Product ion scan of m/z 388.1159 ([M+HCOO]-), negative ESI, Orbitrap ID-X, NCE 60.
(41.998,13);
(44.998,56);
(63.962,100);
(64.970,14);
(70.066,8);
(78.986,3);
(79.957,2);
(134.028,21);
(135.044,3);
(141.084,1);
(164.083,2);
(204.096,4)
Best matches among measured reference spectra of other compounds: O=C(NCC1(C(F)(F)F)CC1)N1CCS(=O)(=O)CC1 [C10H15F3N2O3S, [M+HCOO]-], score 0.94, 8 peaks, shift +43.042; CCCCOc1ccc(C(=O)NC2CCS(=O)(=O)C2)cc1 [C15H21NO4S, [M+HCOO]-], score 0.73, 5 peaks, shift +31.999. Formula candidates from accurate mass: C12H20F3N3O3S (-0.1 ppm), C10H17N9O3S (+0.6 ppm), C8H19F2N9S2 (+1.2 ppm), C9H18F5N3O5 (+3.0 ppm); 30 CHNOPSFCl formulas within 5 ppm. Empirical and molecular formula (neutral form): C12H20F3N3O3S. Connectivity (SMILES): O=C(NCC1CCN(CC(F)(F)F)C1)N1CCS(=O)(=O)CC1.
